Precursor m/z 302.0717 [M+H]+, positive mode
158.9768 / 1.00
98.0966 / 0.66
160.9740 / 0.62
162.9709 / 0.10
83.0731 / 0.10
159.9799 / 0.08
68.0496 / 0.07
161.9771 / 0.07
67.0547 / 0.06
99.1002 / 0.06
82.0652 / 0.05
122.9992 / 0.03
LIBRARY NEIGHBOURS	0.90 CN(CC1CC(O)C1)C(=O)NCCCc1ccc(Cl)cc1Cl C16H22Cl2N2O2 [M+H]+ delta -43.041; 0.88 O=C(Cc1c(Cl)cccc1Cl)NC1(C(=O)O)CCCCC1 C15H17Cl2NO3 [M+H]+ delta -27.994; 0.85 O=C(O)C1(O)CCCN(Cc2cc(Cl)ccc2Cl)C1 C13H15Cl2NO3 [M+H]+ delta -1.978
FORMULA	C14H17Cl2NO2
FRAGMENTS	158.9768 C7H5Cl2+, 98.0966 C6H12N+, 83.0731 C5H9N+, 68.0496 C4H6N+, 67.0547 C5H7+
SMILES	CN(CC(O)C1CC1)C(=O)Cc1ccc(Cl)c(Cl)c1
INSTRUMENT	Bruker timsTOF Pro 2
COLLISION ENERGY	40 eV
CCS	170.1
